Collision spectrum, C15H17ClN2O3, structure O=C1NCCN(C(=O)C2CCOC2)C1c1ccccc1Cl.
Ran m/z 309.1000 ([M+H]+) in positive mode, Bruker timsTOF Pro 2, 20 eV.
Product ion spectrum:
LARGE, > 30 %: m/z 99.0558 142.0871 211.0639 281.1058 309.1006
MEDIUM, 5–30 %: m/z 99.0446 140.0262 183.0692 197.0925
SMALL, ≤ 5 %: m/z 157.0990 238.0634
